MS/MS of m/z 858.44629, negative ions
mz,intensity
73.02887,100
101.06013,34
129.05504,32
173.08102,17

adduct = [M+HCOO]-
neutral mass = 813.4511
formula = C41H67NO15
precursor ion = C42H68NO17-
fragments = 173.08102 C8H13O4-, 129.05504 C6H9O3-, 101.06013 C5H9O2-, 73.02887 C3H5O2-
rdbe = 9
class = Organic oxygen compounds > Organooxygen compounds > Carbohydrates and carbohydrate conjugates
np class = Polyketides; Macrolides; Erythromycins
name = Midecamycin
smiles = CCC(=O)OC1CC(=O)OC(C)CC=CC=CC(O)C(C)CC(CC=O)C(OC2OC(C)C(OC3CC(C)(O)C(OC(=O)CC)C(C)O3)C(N(C)C)C2O)C1OC
reported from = Streptomyces mycarofaciens, Streptomyces fradiae
instrument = Orbitrap ID-X
collision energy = NCE 20
